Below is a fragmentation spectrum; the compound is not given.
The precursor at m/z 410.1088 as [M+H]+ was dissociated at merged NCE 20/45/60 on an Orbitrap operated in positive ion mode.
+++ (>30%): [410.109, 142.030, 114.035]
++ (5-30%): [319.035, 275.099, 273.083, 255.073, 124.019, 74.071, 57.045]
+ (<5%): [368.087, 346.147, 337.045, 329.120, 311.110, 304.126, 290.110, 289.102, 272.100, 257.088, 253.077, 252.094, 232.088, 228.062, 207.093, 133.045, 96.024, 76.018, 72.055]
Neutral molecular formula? C17H17F2N5O3S. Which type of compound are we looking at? Benzenoids > Benzene and substituted derivatives > Anilides. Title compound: Verubecestat. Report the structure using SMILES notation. c1cc(NC(=O)c2ccc(F)cn2)cc(C2(C)CS(=O)(=O)N(C)C(N)=N2)c1F.
